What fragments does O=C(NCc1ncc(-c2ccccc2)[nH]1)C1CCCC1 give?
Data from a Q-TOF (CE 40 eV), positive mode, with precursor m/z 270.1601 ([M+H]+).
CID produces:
major (30-100%): 157.077 [C10H9N2+] | moderate (5-30%): 130.066; 103.055 | minor (0-5%): 145.077 [C9H9N2+]; 117.058; 114.092 [C6H12NO+]
Ion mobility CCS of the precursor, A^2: 170.0
